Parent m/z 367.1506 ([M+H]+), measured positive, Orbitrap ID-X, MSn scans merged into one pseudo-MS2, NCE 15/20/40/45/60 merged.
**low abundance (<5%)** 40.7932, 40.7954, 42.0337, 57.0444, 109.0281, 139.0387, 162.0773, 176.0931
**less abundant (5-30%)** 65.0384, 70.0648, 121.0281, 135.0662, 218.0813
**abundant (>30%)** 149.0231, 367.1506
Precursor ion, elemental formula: C18H19N6O3+
MolecularFormula: C18H18N6O3
Determine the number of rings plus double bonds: 13
Connectivity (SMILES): O1COc2cc(C(=O)N3CCN(c4ccc5nnc(C)n5n4)CC3)ccc21
